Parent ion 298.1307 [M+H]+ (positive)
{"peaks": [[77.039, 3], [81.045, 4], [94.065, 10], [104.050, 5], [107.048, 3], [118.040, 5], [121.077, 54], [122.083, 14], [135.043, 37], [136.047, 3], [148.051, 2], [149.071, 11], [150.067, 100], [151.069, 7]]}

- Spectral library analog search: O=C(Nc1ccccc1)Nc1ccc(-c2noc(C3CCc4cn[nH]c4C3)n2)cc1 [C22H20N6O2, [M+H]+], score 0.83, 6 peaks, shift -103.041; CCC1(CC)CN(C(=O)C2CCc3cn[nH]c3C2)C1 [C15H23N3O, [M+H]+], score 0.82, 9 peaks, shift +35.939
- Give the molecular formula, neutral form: C15H15N5O2
- Give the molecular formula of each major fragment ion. 150.067 C7H8N3O+, 121.077 C7H9N2+, 94.065 C6H8N+
- Annotation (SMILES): c1nc(OC)ccc1-c1noc(C2CCn3cncc3C2)n1
- Instrument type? Bruker timsTOF Pro 2
- Which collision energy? 40 eV
- CCS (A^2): 176.6
